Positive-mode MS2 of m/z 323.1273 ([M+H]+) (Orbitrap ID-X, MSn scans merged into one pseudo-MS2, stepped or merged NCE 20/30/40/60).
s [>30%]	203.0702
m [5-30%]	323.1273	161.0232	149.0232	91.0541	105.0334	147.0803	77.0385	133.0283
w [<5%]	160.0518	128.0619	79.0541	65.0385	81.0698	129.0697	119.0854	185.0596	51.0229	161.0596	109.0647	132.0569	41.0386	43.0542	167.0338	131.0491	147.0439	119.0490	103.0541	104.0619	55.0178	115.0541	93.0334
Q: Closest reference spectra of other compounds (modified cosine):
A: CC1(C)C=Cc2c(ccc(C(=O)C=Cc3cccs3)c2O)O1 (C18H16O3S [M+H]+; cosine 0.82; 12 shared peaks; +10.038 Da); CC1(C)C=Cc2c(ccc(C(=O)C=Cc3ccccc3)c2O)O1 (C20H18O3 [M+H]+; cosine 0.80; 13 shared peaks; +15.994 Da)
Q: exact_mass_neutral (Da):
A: 322.1205
Q: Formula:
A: C20H18O4
Q: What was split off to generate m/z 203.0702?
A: C8H8O
Q: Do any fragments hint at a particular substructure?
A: 105.0334 = benzoyl; 91.0541 = benzyl/tropylium; 77.0385 = phenyl
Q: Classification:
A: Linear 1,3-diarylpropanoids
Q: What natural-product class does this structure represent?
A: Shikimates and Phenylpropanoids / Flavonoids / Chalcones
Q: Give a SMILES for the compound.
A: CC1(C)C=Cc2c(ccc(C(=O)C=Cc3ccc(O)cc3)c2O)O1
Q: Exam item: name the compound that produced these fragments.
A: Isobavachromene
Q: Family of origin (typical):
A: Moraceae
